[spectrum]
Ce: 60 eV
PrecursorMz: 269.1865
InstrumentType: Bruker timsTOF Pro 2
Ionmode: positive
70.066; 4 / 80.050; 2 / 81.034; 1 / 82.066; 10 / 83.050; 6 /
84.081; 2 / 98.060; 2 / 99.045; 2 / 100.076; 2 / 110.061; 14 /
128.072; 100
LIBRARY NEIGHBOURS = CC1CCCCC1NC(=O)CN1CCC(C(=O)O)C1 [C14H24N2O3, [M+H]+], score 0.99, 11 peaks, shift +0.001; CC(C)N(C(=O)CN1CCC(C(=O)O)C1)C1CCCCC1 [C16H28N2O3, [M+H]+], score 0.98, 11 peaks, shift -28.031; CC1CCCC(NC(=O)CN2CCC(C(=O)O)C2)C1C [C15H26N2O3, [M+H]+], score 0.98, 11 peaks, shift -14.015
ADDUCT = [M+H]+
NEUTRAL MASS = 268.1787
FORMULA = C14H24N2O3
FRAGMENTS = 128.072 C6H10NO2+, 110.061 C6H8NO+, 83.050 C5H7O+, 82.066 C5H8N+, 70.066 C4H8N+
SMILES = C(C(=O)N(C)C1CCCCC1)N1CCC(C(=O)O)C1
